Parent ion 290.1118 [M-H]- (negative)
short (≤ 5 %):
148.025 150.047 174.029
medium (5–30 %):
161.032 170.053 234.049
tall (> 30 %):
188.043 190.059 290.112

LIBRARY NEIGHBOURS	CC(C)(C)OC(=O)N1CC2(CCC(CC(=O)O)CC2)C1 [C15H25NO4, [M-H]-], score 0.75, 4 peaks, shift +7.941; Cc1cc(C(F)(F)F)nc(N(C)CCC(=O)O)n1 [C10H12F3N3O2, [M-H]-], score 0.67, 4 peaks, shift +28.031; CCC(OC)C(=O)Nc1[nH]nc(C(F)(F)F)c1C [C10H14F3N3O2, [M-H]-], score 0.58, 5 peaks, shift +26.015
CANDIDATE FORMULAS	C10H13N9O2 (-0.5 ppm), C10H21N5OS2 (+1.1 ppm), C12H16F3N3O2 (-1.3 ppm), C15H15F2N3O (+2.6 ppm), C14H20ClF2NO (-3.7 ppm); 10 CHNOPSFCl formulas within 5 ppm
FORMULA	C12H16F3N3O2
FRAGMENTS	190.059 C7H7F3N3-, 188.043 C7H5F3N3-, 170.053 C7H6F2N3-, 161.032 C6H4F3N2-, 148.025 C5H3F3N2-
NEUTRAL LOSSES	C5H8O2 (a Boc group, as isobutene + CO2) to 190.059
SMILES	CC(C)(C)OC(=O)N1CCc2c(C(F)(F)F)n[nH]c2C1
INSTRUMENT	Orbitrap ID-X
COLLISION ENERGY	NCE 20/45/60 merged
